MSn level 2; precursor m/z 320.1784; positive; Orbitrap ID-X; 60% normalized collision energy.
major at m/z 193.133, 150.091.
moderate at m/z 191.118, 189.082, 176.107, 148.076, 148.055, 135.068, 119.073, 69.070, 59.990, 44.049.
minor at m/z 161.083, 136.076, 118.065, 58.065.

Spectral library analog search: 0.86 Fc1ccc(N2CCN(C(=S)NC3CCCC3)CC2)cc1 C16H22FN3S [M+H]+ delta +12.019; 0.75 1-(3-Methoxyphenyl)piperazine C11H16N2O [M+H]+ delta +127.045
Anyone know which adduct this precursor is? [M+H]+
Calc. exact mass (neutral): 319.1718
Formulas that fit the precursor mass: C14H23F2N3O3 (+1.2 ppm), C12H25F4N3S (+1.9 ppm), C17H25N3OS (-2.2 ppm), C18H26NO2P (+3.2 ppm); 12 CHNOPSFCl formulas within 5 ppm
Neutral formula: C17H25N3OS
Suggested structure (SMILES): COc1cccc(N2CCN(C(=S)NC3CCCC3)CC2)c1
